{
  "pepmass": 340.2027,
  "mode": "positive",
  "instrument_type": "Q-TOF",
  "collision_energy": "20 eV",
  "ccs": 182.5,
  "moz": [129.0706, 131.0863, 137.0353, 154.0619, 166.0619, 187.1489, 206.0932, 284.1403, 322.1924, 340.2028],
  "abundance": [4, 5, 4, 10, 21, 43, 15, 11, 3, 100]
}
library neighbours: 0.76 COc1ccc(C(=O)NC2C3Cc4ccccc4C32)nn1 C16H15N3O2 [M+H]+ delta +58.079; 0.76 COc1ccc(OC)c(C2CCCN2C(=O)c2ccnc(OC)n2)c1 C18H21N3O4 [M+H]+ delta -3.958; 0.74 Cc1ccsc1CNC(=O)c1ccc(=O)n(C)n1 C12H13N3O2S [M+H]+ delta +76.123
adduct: [M+H]+
neutral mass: 339.1947
candidate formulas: C11H27FN7O2P (+1.9 ppm), C20H25N3O2 (+2.2 ppm), C18H24F3N3 (+9.4 ppm); 29 CHNOPSFCl formulas within 10 ppm
formula: C20H25N3O2
fragments: 284.1403 C16H18N3O2+; 206.0932 C10H12N3O2+; 187.1489 C14H19+; 166.0619 C7H8N3O2+; 154.0619 C6H8N3O2+
smiles: COc1ccc(C(=O)N2CCCC2c2ccc(C(C)(C)C)cc2)nn1
